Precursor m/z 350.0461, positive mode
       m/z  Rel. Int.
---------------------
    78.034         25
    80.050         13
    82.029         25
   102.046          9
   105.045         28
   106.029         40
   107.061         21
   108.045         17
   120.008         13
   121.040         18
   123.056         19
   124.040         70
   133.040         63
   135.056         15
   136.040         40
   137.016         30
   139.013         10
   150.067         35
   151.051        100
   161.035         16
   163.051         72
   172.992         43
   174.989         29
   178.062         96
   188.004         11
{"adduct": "[M+H]+", "formula": "C16H13Cl2N3O2", "fragments": "178.062 C8H8N3O2+, 163.051 C8H7N2O2+, 133.040 C7H5N2O+", "smiles": "Cc1noc2ncc(C(=O)NC(C)c3ccc(Cl)cc3Cl)cc12", "name": "N-[1-(2,4-dichlorophenyl)ethyl]-3-methyl-[1,2]oxazolo[5,4-b]pyridine-5-carboxamide", "instrument": "Bruker timsTOF Pro 2", "collision_energy": "40 eV", "ccs": "184.8"}
